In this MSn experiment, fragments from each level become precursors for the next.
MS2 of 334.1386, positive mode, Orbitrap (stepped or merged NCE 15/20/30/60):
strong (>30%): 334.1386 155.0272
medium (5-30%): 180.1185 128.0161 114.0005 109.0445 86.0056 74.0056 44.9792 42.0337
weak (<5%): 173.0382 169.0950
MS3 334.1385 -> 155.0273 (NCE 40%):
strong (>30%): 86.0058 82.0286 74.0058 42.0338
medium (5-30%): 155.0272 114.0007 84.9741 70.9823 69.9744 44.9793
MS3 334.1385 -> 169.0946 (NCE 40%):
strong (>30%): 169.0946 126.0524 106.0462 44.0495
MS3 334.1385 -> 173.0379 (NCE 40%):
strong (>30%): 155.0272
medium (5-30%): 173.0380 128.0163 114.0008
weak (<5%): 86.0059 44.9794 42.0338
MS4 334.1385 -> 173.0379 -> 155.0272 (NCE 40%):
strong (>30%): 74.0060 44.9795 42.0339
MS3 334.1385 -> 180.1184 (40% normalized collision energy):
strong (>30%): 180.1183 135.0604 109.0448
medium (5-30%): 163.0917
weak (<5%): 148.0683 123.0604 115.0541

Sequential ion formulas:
C17H21FN3OS+ -(C11H14FN)-> C6H7N2OS+
C17H21FN3OS+ -(C6H6N2OS)-> C11H15FN+
Q: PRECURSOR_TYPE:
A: [M+H]+
Q: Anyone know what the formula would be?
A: C17H20FN3OS
Q: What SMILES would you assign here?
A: CNc1snc(C)c1C(=O)N1CCC(Cc2ccc(F)cc2)C1
